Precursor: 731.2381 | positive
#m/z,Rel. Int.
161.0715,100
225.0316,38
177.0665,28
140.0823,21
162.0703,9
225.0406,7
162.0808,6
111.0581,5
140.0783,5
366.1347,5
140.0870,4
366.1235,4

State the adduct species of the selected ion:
[2M+H]+
Neutral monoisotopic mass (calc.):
365.1158
Which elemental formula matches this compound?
C15H19N5O4S
Molecular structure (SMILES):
C1CN2C(=O)NCC2CN1S(=O)(=O)c1ccc2c(c1)n(C)c(=O)n2C
Which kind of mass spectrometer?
Bruker timsTOF Pro 2
Energy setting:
60 eV
CCS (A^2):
265.0
